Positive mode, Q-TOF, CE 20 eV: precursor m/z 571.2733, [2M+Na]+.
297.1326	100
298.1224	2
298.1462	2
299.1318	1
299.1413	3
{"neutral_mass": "274.1430", "formula": "C14H18N4O2", "fragments": "297.1326 C14H18N4NaO2+"}
